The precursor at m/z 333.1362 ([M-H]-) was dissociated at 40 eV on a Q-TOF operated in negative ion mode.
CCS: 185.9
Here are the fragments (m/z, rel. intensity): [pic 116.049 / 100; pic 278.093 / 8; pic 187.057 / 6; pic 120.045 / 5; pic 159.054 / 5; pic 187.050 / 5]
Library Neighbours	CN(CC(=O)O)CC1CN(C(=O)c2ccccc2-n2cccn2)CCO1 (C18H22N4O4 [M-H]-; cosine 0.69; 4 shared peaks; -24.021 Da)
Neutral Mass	334.1430
Candidate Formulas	C10H20FN8O2P (+1.2 ppm), C19H18N4O2 (+1.5 ppm), C14H26F4S2 (+6.8 ppm), C12H23N4O5P (+8.6 ppm); 56 CHNOPSFCl formulas within 10 ppm
Formula	C19H18N4O2
Groups	amide, benzene ring, pyrazole
Smiles	CC(NC(=O)c1ccc(C(N)=O)cc1)c1ccccc1-n1cccn1
